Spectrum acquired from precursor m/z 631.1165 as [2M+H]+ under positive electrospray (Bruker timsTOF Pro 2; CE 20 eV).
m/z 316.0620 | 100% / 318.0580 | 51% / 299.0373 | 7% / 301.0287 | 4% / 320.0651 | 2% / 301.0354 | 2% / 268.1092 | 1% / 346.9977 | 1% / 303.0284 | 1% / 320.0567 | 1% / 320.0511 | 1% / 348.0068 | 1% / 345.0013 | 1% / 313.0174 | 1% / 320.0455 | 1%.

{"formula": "C13H15Cl2N3O2"}
